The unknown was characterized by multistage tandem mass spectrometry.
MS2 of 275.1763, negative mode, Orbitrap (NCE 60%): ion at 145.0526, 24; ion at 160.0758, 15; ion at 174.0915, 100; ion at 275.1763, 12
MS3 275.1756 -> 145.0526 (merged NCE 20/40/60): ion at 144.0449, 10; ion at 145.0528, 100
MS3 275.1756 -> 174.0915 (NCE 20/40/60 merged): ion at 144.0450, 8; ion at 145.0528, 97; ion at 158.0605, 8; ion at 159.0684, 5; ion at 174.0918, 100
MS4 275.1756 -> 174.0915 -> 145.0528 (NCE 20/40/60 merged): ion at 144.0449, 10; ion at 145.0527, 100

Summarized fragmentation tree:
C16H23N2O2- -(C7H16NO)-> C9H7NO-
C16H23N2O2- -(C5H11NO)-> C11H12NO- -(C2H5)-> C9H7NO-
Question: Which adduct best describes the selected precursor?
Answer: [M-H]-
Question: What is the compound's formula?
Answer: C16H24N2O2
Question: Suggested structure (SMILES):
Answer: CCc1c(C)[nH]c2c1C(=O)C(CN1CCOCC1)CC2
Question: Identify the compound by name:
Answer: Molindone
